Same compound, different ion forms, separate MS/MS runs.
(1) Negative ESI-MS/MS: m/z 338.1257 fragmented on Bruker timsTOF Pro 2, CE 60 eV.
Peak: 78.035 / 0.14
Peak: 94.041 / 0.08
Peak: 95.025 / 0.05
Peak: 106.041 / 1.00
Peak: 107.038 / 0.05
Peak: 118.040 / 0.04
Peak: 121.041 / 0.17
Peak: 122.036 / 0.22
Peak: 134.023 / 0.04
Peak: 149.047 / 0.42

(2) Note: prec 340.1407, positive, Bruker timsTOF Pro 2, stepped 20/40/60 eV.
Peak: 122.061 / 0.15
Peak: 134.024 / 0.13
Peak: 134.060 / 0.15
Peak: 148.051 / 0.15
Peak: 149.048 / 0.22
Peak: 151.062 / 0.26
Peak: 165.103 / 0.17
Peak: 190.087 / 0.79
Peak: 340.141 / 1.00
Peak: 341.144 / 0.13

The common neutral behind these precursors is 339.1330 from 338.1257 as [M-H]-, 339.1334 from 340.1407 as [M+H]+.
Top-ranked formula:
C17H17N5O3
Main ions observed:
from the [M-H]- precursor, 149.047 C6H5N4O-, 122.036 C5H4N3O-, 106.041 C5H4N3-, 94.041 C4H4N3-, 78.035 C5H4N-
Any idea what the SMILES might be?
COc1ccc(N2CC(Nc3ncnc4onc(C)c34)CC2=O)cc1
